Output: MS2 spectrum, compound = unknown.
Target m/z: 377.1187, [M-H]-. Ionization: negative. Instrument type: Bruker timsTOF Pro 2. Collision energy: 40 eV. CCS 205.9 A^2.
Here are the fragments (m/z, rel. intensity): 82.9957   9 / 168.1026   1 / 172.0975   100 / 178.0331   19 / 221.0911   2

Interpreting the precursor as [M-H]- gives M = 377.1187 + 1.0073, i.e. 378.1260 Da.
Accurate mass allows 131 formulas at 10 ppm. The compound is C18H22N2O5S (+2.7 ppm, 9 rings plus double bonds).
Reading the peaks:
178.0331 C9H8NOS-, loss of C9H13NO4
172.0975 C8H14NO3-, loss of C10H7NO2S
82.9957 C4H3S-, loss of C14H18N2O5
Substructures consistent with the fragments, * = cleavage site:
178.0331 *Cc1nc(-c2cccs2)oc1C
172.0975 *N(CCC(=O)O)CC1CCCO1
82.9957 *c1cccs1
The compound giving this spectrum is 3-{2-[5-methyl-2-(thiophen-2-yl)-1,3-oxazol-4-yl]-N-[(oxolan-2-yl)methyl]acetamido}propanoic acid, C18H22N2O5S, SMILES Cc1oc(-c2cccs2)nc1CC(=O)N(CCC(=O)O)CC1CCCO1.
The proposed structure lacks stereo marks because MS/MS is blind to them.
